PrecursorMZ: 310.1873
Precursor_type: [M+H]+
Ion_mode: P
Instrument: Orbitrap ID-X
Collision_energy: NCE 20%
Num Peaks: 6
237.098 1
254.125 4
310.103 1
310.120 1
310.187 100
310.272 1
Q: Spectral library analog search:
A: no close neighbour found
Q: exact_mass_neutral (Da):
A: 309.1801
Q: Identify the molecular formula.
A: C14H23N5O3
Q: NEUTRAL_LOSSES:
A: C4H8 (butene) to 254.125
Q: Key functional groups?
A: amide, methoxy, pyrrolidine
Q: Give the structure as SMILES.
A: COc1nc(OC)nc(N2CCC(C(=O)NC(C)(C)C)C2)n1
